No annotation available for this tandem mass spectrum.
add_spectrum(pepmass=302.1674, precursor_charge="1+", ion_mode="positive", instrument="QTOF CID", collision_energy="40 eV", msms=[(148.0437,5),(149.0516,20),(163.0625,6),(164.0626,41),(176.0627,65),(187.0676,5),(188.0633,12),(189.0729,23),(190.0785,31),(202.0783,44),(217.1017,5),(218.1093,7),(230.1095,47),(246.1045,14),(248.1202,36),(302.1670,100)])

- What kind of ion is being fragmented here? [M+H]+
- neutral_monoisotopic_mass: 301.1590
- Which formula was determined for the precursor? C17H21FN3O+
- Main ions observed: 248.1202 C13H15FN3O+; 246.1045 C13H13FN3O+; 230.1095 C13H13FN3+; 202.0783 C11H9FN3+; 190.0785 C10H9FN3+; 176.0627 C9H7FN3+; 164.0626 C8H7FN3+; 149.0516 C8H6FN2+
- Composition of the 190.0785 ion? C10H9FN3+
- Lost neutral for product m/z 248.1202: C4H6
- What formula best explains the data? C17H20FN3O
- In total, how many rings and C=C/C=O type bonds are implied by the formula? 9
- List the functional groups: aniline nitrogen; benzene ring; piperidine; pyrimidine; aryl fluoride
- In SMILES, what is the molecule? Fc1cccc2c(N3CCCC(OCC4CC4)C3)ncnc12
- Title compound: 4-[3-(cyclopropylmethoxy)piperidin-1-yl]-8-fluoroquinazoline
